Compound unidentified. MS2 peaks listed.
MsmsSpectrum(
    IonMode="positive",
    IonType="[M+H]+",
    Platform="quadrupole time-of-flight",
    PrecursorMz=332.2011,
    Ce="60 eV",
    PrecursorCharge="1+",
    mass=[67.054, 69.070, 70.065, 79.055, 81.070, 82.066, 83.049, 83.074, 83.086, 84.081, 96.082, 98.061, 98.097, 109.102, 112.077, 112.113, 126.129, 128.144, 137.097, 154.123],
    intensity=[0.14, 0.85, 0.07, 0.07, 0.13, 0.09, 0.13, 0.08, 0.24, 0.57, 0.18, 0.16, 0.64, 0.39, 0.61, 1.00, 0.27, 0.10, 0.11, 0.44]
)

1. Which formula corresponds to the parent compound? C15H29N3O3S
2. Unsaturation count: 3
3. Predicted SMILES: C1C(CNC(=O)N2CCCC(C)(C)CC2)CN1S(=O)(=O)CC
4. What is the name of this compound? N-{[1-(ethanesulfonyl)azetidin-3-yl]methyl}-4,4-dimethylazepane-1-carboxamide
